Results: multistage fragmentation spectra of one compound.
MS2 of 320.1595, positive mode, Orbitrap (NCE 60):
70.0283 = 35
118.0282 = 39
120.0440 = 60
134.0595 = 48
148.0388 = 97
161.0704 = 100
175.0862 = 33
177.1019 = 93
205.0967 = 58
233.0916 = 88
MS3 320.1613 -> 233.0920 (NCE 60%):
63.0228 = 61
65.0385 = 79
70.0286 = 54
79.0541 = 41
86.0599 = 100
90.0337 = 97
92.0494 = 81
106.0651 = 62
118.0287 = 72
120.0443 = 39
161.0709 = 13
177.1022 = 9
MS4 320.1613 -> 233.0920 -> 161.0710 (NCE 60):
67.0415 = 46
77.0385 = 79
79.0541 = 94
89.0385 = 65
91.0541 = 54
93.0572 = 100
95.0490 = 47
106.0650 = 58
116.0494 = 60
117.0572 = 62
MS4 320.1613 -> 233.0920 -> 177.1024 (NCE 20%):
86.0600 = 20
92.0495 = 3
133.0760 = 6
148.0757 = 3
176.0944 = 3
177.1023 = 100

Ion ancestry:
C16H22N3O4+ -(C4H9NO)-> C12H13N2O3+ -(C3H4O2)-> C9H9N2O+
C16H22N3O4+ -(C4H9NO)-> C12H13N2O3+ -(C2O2)-> C10H13N2O+
ADDUCT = [M+H]+
FORMULA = C16H21N3O4
CLASS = Benzenoids > Benzene and substituted derivatives > Benzoic acids and derivatives
SMILES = Nc1cc(C(=O)N2CCOCC2)cc(C(=O)N2CCOCC2)c1
